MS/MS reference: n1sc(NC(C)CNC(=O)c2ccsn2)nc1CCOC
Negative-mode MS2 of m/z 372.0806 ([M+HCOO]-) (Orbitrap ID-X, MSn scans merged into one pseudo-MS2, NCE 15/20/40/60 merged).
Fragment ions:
faint (<5%) at m/z 44.9977, 158.0392.
moderate (5-30%) at m/z 50.0033, 209.0501.
intense (>30%) at m/z 83.9911, 326.0749.
